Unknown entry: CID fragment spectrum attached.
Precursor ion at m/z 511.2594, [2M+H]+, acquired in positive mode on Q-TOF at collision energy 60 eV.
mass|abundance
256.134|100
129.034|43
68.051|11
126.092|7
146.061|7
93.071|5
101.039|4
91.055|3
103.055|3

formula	C16H17NO2
smiles	N1(C(=O)c2ccc(C#C)cc2)C2CCC1CC(O)C2
